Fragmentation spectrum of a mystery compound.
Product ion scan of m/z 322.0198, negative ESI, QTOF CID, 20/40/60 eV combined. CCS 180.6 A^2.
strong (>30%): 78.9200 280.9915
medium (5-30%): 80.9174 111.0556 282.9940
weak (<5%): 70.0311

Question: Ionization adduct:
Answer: [M-H]-
Question: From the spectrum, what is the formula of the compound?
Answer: C13H14BrN3O2
Question: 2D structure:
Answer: Cc1noc(C)c1NC(=O)NCc1ccc(Br)cc1
